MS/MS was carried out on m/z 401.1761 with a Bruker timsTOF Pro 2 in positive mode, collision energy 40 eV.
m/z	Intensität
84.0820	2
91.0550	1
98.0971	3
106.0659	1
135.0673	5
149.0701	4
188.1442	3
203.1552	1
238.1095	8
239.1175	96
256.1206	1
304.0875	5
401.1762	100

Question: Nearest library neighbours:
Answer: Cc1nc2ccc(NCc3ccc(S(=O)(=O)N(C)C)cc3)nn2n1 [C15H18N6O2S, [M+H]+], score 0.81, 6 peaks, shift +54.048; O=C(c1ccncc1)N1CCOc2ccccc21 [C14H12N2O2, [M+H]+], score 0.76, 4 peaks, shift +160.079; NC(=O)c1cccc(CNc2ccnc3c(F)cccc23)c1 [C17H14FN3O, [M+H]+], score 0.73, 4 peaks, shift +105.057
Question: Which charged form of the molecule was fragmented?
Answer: [M+H]+
Question: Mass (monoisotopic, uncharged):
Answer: 400.1681
Question: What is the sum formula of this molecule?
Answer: C19H24N6O2S
Question: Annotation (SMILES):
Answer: Cc1nnc2ccc(NCc3ccc(S(=O)(=O)N4CCCC(C)C4)cc3)nn12
